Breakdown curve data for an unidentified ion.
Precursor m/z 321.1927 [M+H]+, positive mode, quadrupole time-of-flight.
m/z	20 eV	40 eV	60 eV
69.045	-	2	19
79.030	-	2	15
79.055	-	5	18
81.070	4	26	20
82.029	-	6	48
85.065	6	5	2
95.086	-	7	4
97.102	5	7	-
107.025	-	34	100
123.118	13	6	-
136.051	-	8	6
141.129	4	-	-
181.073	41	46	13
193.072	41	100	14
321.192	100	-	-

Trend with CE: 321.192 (C16H25N4O3+) dominant early, 107.025 (C5H3N2O+) dominant late.
{"fragments": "193.072 C8H9N4O2+, 181.073 C7H9N4O2+, 123.118 C9H15+, 107.025 C5H3N2O+, 81.070 C6H9+, 79.055 C6H7+", "formula": "C16H24N4O3", "smiles": "Cn1c(NCC2CCOC2C(C)(C)C)c(C#N)c(=O)n(C)c1=O"}
